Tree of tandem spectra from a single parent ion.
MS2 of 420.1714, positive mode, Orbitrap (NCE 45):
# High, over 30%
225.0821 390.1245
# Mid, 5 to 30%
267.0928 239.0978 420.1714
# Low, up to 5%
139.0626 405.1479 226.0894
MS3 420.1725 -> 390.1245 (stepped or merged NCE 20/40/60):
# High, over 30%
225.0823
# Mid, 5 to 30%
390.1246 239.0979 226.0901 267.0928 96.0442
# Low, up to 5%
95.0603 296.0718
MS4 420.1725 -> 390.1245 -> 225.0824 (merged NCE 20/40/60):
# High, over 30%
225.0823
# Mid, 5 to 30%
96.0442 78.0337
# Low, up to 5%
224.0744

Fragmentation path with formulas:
C24H23FN3O3+ -(C2H6)-> C22H17FN3O3+ -(C8H7NO3)-> C14H10FN2+
Question: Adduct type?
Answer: [M+H]+
Question: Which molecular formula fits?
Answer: C24H22FN3O3
Question: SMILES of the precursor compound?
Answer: COc1ccc(OC)c(NC(=O)CCc2c(-c3ccc(F)cc3)nc3ccccn23)c1
Question: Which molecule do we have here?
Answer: N-(2,5-dimethoxyphenyl)-3-[2-(4-fluorophenyl)imidazo[1,2-a]pyridin-3-yl]propanamide
